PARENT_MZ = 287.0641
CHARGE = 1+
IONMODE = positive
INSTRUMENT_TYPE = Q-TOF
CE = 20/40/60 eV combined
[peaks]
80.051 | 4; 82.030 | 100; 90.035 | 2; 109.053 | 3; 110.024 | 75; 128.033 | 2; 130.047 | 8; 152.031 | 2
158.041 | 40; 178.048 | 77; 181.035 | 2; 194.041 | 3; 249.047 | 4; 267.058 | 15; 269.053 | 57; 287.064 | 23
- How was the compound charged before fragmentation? [M+H]+
- Best-fit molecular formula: C12H9F3N2O3
- Fragment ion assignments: 269.053 C12H8F3N2O2+, 267.058 C12H9F2N2O3+, 249.047 C12H7F2N2O2+, 178.048 C7H7F3NO+, 158.041 C7H6F2NO+, 110.024 C5H4NO2+
- What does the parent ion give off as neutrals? H2O (water) to 269.053, FH (hydrogen fluoride) to 267.058
- Groups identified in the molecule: amide; phenol; benzene ring; trifluoromethyl
- Best-matching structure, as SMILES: C(C(=O)Nc1ccc(O)c(C(F)(F)F)c1)c1ccon1
